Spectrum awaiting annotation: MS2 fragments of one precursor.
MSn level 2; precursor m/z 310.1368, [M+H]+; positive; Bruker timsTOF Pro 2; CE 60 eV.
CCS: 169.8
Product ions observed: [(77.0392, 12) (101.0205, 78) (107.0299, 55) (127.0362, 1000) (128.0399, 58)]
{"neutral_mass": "309.1289", "precursor_ion": "C15H18F2N3O2+", "fragments": "127.0362 C7H5F2+", "formula": "C15H17F2N3O2", "rdbe": "8", "groups": "alcohol, tertiary amine, benzene ring, pyrrolidine, pyrazole, aryl fluoride", "smiles": "Cn1cc(OC2CN(Cc3c(F)cccc3F)CC2O)cn1"}
